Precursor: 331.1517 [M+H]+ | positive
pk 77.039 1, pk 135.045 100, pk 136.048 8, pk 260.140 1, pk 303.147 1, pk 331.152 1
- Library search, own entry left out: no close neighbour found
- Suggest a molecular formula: C15H18N6O3
- Note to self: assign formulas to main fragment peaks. 135.045 C8H7O2+
- What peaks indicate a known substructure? 135.045 = methylenedioxybenzyl or methoxybenzoyl
- Enter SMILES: COc1ccccc1C(=O)N1CCN(C(=O)Cn2cnnn2)CC1
- Which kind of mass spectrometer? Bruker timsTOF Pro 2
- Collision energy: 20 eV
- Collision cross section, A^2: 168.7
